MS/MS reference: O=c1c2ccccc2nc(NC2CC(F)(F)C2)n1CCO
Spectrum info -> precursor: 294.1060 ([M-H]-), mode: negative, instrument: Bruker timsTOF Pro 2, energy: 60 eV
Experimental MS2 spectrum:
**+++ [> 30 %]** 161.036
**++ [5–30 %]** 116.037 [C7H4N2-] / 118.029 / 145.040 [C8H5N2O-] / 184.051 [C10H6N3O-]
**+ [≤ 5 %]** 66.035 [C4H4N-] / 117.045 [C7H5N2-] / 174.044
CCS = 163.7
